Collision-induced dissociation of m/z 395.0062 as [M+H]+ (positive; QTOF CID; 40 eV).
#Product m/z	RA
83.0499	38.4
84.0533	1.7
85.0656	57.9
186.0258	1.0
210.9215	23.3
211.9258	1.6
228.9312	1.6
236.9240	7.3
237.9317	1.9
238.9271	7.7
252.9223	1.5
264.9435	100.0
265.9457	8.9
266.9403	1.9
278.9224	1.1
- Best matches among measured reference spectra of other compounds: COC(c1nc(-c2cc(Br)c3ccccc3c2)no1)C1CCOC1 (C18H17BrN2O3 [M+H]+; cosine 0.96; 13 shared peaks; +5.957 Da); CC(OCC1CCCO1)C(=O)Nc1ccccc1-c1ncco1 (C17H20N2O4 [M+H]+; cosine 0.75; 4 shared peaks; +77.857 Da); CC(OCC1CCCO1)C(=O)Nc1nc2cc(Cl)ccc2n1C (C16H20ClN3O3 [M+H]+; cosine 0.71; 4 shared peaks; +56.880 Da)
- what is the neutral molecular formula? C16H15BrN2O3S
- Looking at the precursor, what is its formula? C16H16BrN2O3S+
- Which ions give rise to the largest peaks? 264.9435 C10H6BrN2S+; 85.0656 C5H9O+; 83.0499 C5H7O+
- What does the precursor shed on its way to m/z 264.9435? C6H10O3
- SMILES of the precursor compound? Brc1csc2ccc(-c3noc(C(OC)C4CCOC4)n3)cc12
